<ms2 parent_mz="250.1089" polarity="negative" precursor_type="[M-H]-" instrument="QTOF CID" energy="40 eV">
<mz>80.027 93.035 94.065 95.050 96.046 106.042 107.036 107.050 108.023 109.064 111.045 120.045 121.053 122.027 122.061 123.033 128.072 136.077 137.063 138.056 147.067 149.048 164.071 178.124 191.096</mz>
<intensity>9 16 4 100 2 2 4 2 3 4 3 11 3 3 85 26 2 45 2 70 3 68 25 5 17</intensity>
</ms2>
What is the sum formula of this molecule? C13H17NO4
Suggested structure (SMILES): CCc1occc1C(=O)NC1CC(CC(=O)O)C1
